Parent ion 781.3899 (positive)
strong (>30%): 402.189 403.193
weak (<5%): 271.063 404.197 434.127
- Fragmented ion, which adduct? [2M+Na]+
- What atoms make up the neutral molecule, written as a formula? C21H25N5O2
- Assign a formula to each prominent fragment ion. 402.189 C21H25N5NaO2+
- Instrument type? Bruker timsTOF Pro 2
- Collision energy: 60 eV
- Collision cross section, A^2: 270.9
